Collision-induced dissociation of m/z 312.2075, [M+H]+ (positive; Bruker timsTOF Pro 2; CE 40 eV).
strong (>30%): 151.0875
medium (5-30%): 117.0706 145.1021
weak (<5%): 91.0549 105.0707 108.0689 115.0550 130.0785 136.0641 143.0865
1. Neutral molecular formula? C19H25N3O
2. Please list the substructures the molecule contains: amide, benzene ring, pyrazole
3. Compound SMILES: CC(C)c1cc(C(=O)NCC2CCCc3ccccc32)nn1C
